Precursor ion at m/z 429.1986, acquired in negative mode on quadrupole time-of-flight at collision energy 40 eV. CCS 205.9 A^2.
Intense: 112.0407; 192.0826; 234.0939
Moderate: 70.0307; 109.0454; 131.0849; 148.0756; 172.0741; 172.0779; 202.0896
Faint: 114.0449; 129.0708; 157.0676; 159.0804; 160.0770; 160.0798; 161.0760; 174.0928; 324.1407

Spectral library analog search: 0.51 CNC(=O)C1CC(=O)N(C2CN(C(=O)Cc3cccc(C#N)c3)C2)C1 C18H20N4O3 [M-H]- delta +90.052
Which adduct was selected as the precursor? [M-H]-
Chemical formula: C27H27FN2O2
Major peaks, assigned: 234.0939 C13H13FNO2-; 192.0826 C11H11FNO-; 112.0407 C5H6NO2-; 109.0454 C7H6F-; 70.0307 C3H4NO-
Please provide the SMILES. O=C(NCCc1ccc(F)cc1)C1CCC(=O)N(Cc2ccccc2)C1c1ccccc1
